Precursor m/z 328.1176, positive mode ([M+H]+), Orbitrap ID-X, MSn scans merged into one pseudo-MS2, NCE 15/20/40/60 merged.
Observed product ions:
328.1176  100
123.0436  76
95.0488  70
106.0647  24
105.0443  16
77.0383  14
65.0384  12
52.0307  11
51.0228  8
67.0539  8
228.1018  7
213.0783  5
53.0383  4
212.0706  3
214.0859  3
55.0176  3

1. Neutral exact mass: 327.1107
2. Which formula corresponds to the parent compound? C18H17NO5
3. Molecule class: Benzene and substituted derivatives / Diphenylethers
4. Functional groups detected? carboxylic acid; lactam; methoxy; benzene ring
5. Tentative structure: COc1ccccc1Oc1ccc(N2CC(C(=O)O)CC2=O)cc1
